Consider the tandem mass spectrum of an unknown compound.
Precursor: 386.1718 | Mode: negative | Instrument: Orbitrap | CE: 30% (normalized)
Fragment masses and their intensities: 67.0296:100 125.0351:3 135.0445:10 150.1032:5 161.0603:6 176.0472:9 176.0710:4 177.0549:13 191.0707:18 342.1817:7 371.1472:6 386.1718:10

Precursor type [M-H]-; M(neutral) = 386.1718 + 1.0073 = 387.1791 Da.
37 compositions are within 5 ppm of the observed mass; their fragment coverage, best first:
C20H25N3O5 -0.9 ppm, 100%
C13H25N9O3S -2.7 ppm, 100%
C17H26FN3O6 -3.8 ppm, 100%
Coverage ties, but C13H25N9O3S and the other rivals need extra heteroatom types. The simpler C20H25N3O5 is right (-0.9 ppm; RDBE 10).
MS2 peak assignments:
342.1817 C19H24N3O3-, loss of carbon dioxide (CO2)
191.0707 C11H11O3-, loss of C9H13N3O2
177.0549 C10H9O3-, loss of C10H15N3O2
135.0445 C8H7O2-, loss of C12H17N3O3
67.0296 C3H3N2-, loss of C17H21NO5
It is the C20H25N3O5 compound drawn as COc1cccc(CCC(=O)N2CCC(n3cc(C(=O)O)cn3)CC2)c1OC.
